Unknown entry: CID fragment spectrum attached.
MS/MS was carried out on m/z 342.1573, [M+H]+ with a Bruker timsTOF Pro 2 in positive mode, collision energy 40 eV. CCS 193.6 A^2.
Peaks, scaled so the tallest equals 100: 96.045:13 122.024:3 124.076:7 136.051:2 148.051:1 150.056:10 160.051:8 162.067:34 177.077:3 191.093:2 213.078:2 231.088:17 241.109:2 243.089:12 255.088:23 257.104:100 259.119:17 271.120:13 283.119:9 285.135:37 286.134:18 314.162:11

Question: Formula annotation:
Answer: C17H19N5O3
Question: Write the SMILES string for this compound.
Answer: O=C1CN(c2ccc(NC(=O)c3coc(C4CCC4)n3)cn2)CCN1
Question: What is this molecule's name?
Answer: 2-cyclobutyl-N-[6-(3-oxopiperazin-1-yl)pyridin-3-yl]-1,3-oxazole-4-carboxamide
